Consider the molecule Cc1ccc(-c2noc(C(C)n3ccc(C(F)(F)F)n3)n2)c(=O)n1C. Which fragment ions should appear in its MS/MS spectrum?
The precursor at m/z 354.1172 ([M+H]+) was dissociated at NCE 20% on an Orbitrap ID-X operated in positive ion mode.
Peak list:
strong (>30%): 190.0974
medium (5-30%): 163.0476 164.0818 354.1166
